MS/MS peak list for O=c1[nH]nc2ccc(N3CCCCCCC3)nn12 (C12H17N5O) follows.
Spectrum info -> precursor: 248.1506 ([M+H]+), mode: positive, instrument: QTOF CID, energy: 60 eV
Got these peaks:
strong (>30%): 79.029 80.050 95.049 96.056
medium (5-30%): 67.042 77.039 78.034 81.045 93.046 94.040 94.065 95.061 107.061 109.077 110.072 120.057 122.071 122.098 135.068 136.087
